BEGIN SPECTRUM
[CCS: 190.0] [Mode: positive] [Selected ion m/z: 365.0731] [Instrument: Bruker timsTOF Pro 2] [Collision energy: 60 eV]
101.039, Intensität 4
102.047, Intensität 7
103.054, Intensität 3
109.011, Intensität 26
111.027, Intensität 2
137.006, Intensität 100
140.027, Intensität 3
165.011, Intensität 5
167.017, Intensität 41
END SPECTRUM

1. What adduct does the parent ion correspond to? [M+H]+
2. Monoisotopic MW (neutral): 364.0648
3. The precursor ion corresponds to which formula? C17H18ClN2O3S+
4. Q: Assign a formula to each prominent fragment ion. 167.017 C8H7O2S+, 165.011 C7H5N2OS+, 140.027 C7H7ClN+, 137.006 C7H5OS+, 109.011 C6H5S+, 102.047 C8H6+, 101.039 C8H5+
5. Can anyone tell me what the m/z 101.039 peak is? C8H5+
6. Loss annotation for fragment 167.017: C9H11ClN2O
7. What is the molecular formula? C17H17ClN2O3S
8. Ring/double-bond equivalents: 10
9. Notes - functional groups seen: amide; benzene ring; thiophene; aryl chloride
10. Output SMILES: NC(=O)CC(NC(=O)c1cc2c(s1)CCOC2)c1cccc(Cl)c1
